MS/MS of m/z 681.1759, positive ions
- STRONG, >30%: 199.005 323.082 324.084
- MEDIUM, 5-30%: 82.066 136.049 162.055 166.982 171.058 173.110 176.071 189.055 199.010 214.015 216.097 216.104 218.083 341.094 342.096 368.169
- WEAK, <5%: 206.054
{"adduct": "[2M+H]+", "formula": "C13H16N4O5S", "rdbe": "8", "smiles": "CCn1cc(CNS(=O)(=O)c2ccc(OC)c(C(=O)O)c2)nn1", "instrument": "Bruker timsTOF Pro 2", "collision_energy": "60 eV", "ccs": "242.0"}
